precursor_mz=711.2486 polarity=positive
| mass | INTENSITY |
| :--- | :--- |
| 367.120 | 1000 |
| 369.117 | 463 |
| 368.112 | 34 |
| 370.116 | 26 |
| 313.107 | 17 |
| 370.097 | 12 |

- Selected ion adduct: [2M+Na]+
- Formula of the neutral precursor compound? C19H21ClN2O2
- Formula, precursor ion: C38H42Cl2N4NaO4+
- Annotated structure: COCc1cccc(NC2CCCN(c3ccccc3Cl)C2=O)c1
- MS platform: Bruker timsTOF Pro 2
- Energy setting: 20/40/60 eV combined
- CCS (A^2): 241.6
